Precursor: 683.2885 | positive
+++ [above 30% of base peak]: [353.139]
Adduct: [2M+Na]+
Formula: C17H19FN4O2
Precursor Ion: C34H38F2N8NaO4+
Instrument: Bruker timsTOF Pro 2
Collision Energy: 20 eV
Ccs: 263.9
